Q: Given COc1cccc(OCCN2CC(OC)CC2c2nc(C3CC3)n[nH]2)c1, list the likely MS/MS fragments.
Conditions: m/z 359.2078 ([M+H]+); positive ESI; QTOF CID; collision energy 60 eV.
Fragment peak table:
68.0504   0.04 [C4H6N+]; 77.0397   0.08 [C6H5+]; 78.0348   0.16 [C5H4N+]; 91.0554   0.10 [C7H7+]; 93.0582   0.11 [C6H7N+]; 94.0661   1.00 [C6H8N+]; 96.0817   0.15 [C6H10N+]; 107.0496   0.03 [C7H7O+]; 108.0577   0.05; 110.0722   0.15 [C5H8N3+]; 121.0656   0.04 [C8H9O+]; 123.0807   0.05 [C8H11O+]; 125.0600   0.06 [C7H9O2+]; 136.0879   0.03 [C7H10N3+]; 151.0760   0.10 [C9H11O2+]; 218.1186   0.08 [C13H16NO2+]
CCS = 185.9
